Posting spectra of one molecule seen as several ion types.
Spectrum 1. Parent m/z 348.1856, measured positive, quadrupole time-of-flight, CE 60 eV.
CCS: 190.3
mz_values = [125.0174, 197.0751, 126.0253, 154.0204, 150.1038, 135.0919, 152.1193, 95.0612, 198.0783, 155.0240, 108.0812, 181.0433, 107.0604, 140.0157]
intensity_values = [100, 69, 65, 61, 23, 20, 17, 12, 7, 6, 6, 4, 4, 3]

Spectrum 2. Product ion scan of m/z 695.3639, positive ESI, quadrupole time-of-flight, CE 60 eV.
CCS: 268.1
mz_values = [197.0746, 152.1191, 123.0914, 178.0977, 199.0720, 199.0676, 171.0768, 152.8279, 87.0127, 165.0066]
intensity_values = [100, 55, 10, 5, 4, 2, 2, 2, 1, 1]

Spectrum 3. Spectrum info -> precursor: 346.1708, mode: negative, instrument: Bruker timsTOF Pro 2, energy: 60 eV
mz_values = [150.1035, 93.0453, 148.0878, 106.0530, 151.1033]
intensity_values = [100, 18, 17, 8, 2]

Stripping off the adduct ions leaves 347.1783 from 348.1856 as [M+H]+, 347.1783 from 695.3639 as [2M+H]+, 347.1781 from 346.1708 as [M-H]-.
{"formula": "C17H25N5OS", "fragments": "from the [M+H]+ precursor, 197.0751 C9H13N2OS+, 150.1038 C8H12N3+, 135.0919 C8H11N2+, 126.0253 C5H6N2S+, 125.0174 C5H5N2S+", "smiles": "Cc1nc(CC(C)C)c(NC(=O)N2CCC(c3c[nH]cn3)CC2)s1", "name": "4-(1H-imidazol-4-yl)-N-[2-methyl-4-(2-methylpropyl)-1,3-thiazol-5-yl]piperidine-1-carboxamide"}
